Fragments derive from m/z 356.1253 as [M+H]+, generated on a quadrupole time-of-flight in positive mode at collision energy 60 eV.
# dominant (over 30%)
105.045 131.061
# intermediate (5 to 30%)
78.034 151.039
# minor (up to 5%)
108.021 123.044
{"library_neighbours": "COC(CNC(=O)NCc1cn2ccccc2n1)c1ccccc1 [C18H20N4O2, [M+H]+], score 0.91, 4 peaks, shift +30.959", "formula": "C18H17N3O5", "groups": "ester; amide; methoxy; benzene ring; pyridine; imidazole", "smiles": "COc1cc(C(=O)OCc2cn3ccccc3n2)ccc1OCC(N)=O"}
